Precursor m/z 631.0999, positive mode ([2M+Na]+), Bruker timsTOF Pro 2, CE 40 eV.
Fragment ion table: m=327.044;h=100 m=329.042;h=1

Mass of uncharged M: 304.0551
Molecular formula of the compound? C11H16N2O4S2
Precursor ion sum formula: C22H32N4NaO8S4+
Top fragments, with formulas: 327.044 C11H16N2NaO4S2+
Degrees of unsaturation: 5
